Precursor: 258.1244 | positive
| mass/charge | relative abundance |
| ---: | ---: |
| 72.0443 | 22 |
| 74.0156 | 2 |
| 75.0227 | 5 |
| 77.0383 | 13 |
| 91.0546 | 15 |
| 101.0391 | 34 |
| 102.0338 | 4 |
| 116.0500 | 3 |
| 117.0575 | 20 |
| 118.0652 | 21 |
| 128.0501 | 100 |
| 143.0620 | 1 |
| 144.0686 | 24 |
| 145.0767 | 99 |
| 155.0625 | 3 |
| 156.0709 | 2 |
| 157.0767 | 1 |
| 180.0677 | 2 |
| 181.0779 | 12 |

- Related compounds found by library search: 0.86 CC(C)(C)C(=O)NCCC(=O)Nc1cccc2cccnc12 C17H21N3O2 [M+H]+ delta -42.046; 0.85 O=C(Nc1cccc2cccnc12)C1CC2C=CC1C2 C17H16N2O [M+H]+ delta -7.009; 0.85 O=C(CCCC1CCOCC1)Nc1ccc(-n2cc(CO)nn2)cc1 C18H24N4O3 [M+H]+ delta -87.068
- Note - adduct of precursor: [M+H]+
- Mass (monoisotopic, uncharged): 257.1164
- Proposed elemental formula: C14H15N3O2
- Main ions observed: 181.0779 C12H9N2+; 145.0767 C9H9N2+; 144.0686 C9H8N2+; 128.0501 C9H6N+; 77.0383 C6H5+; 72.0443 C3H6NO+
- Canonical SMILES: CC(=O)NCCC(=O)Nc1cccc2cccnc12
- Which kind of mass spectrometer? Bruker timsTOF Pro 2
- Energy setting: 60 eV
- Collision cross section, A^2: 154.0
